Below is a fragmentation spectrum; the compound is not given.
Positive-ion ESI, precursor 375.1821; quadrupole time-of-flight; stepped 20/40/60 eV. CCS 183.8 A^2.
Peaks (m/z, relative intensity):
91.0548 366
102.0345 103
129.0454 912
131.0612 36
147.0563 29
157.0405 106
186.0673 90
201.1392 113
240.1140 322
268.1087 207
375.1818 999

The [M+H]+ assignment implies a neutral mass of 375.1821 - 1.0073 = 374.1748 Da.
Accurate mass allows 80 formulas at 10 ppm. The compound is C22H22N4O2 (+1.5 ppm, 14 rings plus double bonds).
Working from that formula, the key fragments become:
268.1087 C15H14N3O2+, loss of C7H9N
240.1140 C14H14N3O+, loss of C8H9NO
201.1392 C13H17N2+, loss of C9H6N2O2
186.0673 C10H8N3O+, loss of C12H15NO
157.0405 C9H5N2O+, loss of C13H18N2O
129.0454 C8H5N2+, loss of C14H18N2O2
91.0548 C7H7+, loss of C15H16N4O2; benzyl/tropylium
Structural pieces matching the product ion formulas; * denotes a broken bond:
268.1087 *C(=O)C1CCN(C(=O)c2cnc3ccccc3n2)CC1
240.1140 *C1CCN(C(=O)c2cnc3ccccc3n2)CC1
157.0405 *C(=O)c1cnc2ccccc2n1
129.0454 *c1cnc2ccccc2n1
This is N-benzyl-1-(quinoxaline-2-carbonyl)piperidine-4-carboxamide (C22H22N4O2): N1(C(=O)c2cnc3ccccc3n2)CCC(C(=O)NCc2ccccc2)CC1
